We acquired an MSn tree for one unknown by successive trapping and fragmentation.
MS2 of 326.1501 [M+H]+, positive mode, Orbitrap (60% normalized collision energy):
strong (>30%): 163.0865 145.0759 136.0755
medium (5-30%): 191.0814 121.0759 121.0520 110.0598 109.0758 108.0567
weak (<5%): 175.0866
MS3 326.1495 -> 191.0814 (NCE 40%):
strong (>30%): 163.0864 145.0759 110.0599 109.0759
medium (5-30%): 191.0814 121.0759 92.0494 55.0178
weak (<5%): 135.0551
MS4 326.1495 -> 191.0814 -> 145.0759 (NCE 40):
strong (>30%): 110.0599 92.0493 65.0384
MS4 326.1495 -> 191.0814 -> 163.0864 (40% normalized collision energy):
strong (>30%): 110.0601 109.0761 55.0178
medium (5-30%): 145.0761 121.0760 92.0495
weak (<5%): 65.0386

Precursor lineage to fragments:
C18H20N3O3+ -(C8H9NO)-> C10H11N2O2+ -(CH2O2)-> C9H9N2+
C18H20N3O3+ -(C8H9NO)-> C10H11N2O2+ -(CO)-> C9H11N2O+
1. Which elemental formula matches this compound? C18H19N3O3
2. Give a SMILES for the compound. COc1ccc(N2CC(C(=O)Nc3cc(C)ccn3)CC2=O)cc1
